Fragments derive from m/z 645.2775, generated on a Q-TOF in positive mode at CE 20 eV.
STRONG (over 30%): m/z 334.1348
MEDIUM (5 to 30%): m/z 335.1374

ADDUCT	[2M+Na]+
FORMULA	C15H19F2N3O2
PRECURSOR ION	C30H38F4N6NaO4+
